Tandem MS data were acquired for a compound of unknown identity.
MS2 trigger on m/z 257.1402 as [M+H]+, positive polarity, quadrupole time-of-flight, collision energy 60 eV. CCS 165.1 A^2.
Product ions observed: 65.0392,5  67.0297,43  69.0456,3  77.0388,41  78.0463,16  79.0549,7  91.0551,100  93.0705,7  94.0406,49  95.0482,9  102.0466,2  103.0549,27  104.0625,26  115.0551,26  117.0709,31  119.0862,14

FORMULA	C14H16N4O
GROUPS	amide; aniline nitrogen; benzene ring
SMILES	Cc1ccc(CCNC(=O)c2nccnc2N)cc1
